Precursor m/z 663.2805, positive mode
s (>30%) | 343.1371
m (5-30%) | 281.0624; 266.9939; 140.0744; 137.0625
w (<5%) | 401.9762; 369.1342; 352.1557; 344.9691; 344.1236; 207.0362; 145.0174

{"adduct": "[2M+Na]+", "formula": "C13H19F3N4O2", "precursor_ion": "C26H38F6N8NaO4+", "fragments": "281.0624 C10H9F3N4NaO+", "rdbe": "5", "smiles": "COCC1CCCN(C(=O)Nc2cnn(CC(F)(F)F)c2)C1", "instrument": "Bruker timsTOF Pro 2", "collision_energy": "60 eV", "ccs": "233.8"}
